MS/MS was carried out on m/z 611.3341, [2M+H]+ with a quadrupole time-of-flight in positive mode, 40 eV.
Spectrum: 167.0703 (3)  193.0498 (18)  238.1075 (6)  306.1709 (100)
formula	C17H23NO4
fragments	306.1709 C17H24NO4+, 238.1075 C12H16NO4+, 193.0498 C10H9O4+
smiles	CCN(C(=O)c1cc(OC)c2c(c1)OCCO2)C1CCCC1
